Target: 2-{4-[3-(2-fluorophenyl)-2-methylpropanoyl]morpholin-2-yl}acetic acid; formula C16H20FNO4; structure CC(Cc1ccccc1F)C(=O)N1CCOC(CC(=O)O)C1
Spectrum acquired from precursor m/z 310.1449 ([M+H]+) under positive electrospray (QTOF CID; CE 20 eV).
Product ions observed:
137.077 / 999 C9H10F+
146.082 / 833 C6H12NO3+
310.146 / 473 C16H21FNO4+
109.046 / 454 C7H6F+
128.071 / 340 C6H10NO2+
165.071 / 112 C10H10FO+
86.061 / 22 C4H8NO+
CCS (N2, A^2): 165.3
